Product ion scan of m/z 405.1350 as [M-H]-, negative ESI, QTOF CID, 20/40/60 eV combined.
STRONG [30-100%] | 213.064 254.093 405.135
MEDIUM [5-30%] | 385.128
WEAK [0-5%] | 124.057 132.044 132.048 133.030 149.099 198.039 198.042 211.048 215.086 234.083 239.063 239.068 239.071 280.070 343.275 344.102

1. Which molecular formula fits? C20H18F4N4O
2. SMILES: Cc1ccc(NC(=O)Cc2c(C)nn(-c3ccc(C(F)(F)F)cn3)c2C)c(F)c1
